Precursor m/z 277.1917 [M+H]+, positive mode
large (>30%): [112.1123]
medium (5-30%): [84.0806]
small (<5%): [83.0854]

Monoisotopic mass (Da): 276.1838. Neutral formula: C16H24N2O2. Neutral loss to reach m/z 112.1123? C9H11NO2. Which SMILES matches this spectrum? C1CCCN(CC(=O)Nc2ccc(OCC)cc2)CC1. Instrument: Bruker timsTOF Pro 2. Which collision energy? 60 eV. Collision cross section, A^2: 172.5.
